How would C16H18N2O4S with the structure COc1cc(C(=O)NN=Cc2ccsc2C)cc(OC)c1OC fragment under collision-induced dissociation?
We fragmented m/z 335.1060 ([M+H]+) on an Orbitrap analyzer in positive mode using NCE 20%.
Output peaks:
|m/z|Intensität|Zuordnung|
|---|---|---|
|80.0494|12||
|124.0214|41|C6H6NS+|
|167.0273|26|C7H7N2OS+|
|195.0652|99|C10H11O4+|
|205.1448|13||
|226.0743|13||
|237.0870|8|C11H13N2O4+|
|335.1058|100|C16H19N2O4S+|
